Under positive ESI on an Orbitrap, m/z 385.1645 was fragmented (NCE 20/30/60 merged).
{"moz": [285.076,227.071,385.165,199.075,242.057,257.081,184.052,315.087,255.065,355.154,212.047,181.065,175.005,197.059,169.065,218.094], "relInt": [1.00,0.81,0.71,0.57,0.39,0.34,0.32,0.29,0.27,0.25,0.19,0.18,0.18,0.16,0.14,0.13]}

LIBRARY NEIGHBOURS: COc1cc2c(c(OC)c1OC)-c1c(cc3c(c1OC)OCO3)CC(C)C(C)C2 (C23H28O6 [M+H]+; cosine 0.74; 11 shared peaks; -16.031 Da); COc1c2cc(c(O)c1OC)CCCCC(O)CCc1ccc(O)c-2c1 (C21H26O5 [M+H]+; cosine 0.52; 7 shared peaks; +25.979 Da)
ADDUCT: [M+H]+
FORMULA: C22H24O6
FRAGMENTS: 315.087 C17H15O6+; 285.076 C16H13O5+; 257.081 C15H13O4+; 255.065 C15H11O4+; 242.057 C14H10O4+; 227.071 C14H11O3+; 199.075 C13H11O2+; 184.052 C12H8O2+
GROUPS: methoxy, benzene ring
SMILES: COc1c2c(cc3c1-c1c(cc4c(c1OC)OCO4)CC(C)C(C)C3)OCO2
NAME: Schizandrin C
REPORTED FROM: Schisandra chinensis, Schisandra sphenanthera, Kadsura interior, Kadsura heteroclita, among others
